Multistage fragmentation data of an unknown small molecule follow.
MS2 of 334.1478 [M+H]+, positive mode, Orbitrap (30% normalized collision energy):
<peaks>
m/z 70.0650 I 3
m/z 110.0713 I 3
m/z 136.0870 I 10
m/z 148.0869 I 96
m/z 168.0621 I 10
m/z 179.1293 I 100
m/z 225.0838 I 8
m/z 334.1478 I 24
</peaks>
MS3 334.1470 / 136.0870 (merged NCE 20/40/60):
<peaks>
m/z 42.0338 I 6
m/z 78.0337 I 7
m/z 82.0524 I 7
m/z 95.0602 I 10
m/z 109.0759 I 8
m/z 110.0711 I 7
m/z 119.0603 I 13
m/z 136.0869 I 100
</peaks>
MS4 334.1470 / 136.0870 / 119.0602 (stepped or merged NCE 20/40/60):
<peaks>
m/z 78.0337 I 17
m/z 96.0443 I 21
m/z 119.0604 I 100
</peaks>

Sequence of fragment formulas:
C16H18F2N5O+, minus C9H8F2N2O gives C7H10N3+, minus H3N gives C7H7N2+
Formula: C16H17F2N5O
Smiles: Cc1ccc(N2CC(N(C)C(=O)Nc3c(F)cccc3F)C2)nn1
